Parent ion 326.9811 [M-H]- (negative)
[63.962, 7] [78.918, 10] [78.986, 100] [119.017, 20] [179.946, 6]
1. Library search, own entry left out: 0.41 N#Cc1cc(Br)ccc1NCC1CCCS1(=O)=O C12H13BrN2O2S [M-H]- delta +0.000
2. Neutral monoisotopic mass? 327.9881
3. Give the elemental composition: C12H13BrN2O2S
4. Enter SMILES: CS(=O)(=O)C1(CNc2ccc(Br)cc2C#N)CC1
5. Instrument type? Bruker timsTOF Pro 2
6. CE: 40 eV
7. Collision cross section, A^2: 163.3
